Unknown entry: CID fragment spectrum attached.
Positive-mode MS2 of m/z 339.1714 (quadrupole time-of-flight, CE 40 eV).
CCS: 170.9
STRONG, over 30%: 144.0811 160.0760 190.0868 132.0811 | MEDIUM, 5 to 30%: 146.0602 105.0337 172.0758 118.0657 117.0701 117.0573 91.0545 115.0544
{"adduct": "[M+H]+", "formula": "C20H22N2O3", "name": "4-[2-(morpholin-4-yl)benzoyl]-2,3,4,5-tetrahydro-1,4-benzoxazepine", "smiles": "O=C(c1ccccc1N1CCOCC1)N1CCOc2ccccc2C1"}
